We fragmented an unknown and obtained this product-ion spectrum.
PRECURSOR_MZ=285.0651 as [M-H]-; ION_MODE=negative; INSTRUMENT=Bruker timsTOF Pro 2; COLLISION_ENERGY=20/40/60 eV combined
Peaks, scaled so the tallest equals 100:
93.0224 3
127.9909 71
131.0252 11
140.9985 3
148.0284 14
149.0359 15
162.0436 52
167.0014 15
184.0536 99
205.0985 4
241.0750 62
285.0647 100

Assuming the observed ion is [M-H]-, M is 285.0651 + 1.0073 = 286.0724 Da.
Tolerance 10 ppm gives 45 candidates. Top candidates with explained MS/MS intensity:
C12H15ClN2O4 +1.2 ppm, 99%
C11H15N2O5P +1.8 ppm, 99%
C10H11FN4O5 +3.6 ppm, 78%
C9H12FN6O2P -6.9 ppm, 81%
C10H12ClFN6O -7.5 ppm, 81%
While C12H15ClN2O4 and C11H15N2O5P explain an equal share of the peaks, the assignment goes to C12H15ClN2O4 (+1.2 ppm, RDBE 6).
Fragment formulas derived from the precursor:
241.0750 C11H14ClN2O2-, loss of carbon dioxide (CO2)
184.0536 C9H11ClNO-, loss of C3H3NO3
167.0014 C7H4ClN2O-, loss of C5H10O3
162.0436 C8H6N2O2-, loss of C4H8ClO2
127.9909 C5H3ClNO-, loss of C7H11NO3
Best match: CC(C)COc1ncc(C(=O)NCC(=O)O)cc1Cl [C12H15ClN2O4]
